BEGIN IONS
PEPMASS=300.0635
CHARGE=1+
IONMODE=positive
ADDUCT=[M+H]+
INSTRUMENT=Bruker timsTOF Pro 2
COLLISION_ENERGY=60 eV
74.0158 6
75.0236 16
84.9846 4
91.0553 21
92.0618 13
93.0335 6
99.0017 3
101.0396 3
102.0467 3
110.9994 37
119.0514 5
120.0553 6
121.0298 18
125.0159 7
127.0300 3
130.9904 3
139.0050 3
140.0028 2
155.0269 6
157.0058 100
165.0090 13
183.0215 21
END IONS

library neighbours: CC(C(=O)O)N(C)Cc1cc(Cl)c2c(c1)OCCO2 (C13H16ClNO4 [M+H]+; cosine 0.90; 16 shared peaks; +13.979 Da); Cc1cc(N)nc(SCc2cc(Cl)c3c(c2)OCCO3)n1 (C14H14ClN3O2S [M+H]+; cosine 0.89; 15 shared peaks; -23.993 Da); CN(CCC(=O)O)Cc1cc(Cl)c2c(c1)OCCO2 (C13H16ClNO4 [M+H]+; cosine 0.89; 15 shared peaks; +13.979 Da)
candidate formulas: C13H14ClNO5 (+0.6 ppm), C8H11F2N3O7 (-0.9 ppm), C9H15FNO7P (-2.7 ppm); 53 CHNOPSFCl formulas within 10 ppm
formula: C13H14ClNO5
fragments: 183.0215 C9H8ClO2+; 165.0090 C9H6ClO+; 157.0058 C7H6ClO2+; 121.0298 C7H5O2+; 110.9994 C6H4Cl+; 92.0618 C7H8+; 91.0553 C7H7+; 75.0236 C6H3+
rdbe: 7
groups: carboxylic acid, amide, benzene ring, aryl chloride
smiles: CN(CC(=O)O)C(=O)Cc1cc(Cl)c2c(c1)OCCO2
